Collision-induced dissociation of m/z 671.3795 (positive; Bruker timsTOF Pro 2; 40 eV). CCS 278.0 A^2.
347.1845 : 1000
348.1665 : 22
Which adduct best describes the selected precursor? [2M+Na]+. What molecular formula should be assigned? C19H24N4O. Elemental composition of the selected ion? C38H48N8NaO2+. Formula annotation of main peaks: 347.1845 C19H24N4NaO+.
